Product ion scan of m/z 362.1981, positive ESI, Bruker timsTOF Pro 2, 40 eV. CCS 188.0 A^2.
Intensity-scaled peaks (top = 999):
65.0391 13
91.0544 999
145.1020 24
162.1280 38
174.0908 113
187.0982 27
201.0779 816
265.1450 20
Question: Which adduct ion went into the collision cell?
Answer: [M+H]+
Question: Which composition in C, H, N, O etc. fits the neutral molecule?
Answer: C21H23N5O
Question: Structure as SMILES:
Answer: c1ccccc1CN(CC(C)(C)O)c1nc2ccccc2c2nc(C)nn12
